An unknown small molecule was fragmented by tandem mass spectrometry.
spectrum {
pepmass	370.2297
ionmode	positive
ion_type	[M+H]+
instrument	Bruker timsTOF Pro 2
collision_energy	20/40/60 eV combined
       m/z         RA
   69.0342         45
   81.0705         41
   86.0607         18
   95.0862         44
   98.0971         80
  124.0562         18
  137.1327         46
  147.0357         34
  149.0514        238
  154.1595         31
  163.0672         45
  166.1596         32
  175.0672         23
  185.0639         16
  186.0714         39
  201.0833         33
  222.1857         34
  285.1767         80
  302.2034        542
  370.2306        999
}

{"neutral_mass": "369.2216", "precursor_ion": "C22H29FN3O+", "formula": "C22H28FN3O", "groups": "amide, aniline nitrogen, nitrile, benzene ring, piperidine, aryl fluoride", "smiles": "N#Cc1c(F)cccc1N1CCC(C2CCCCCN2C(=O)C2CC2)CC1", "name": "2-[4-(1-cyclopropanecarbonylazepan-2-yl)piperidin-1-yl]-6-fluorobenzonitrile"}
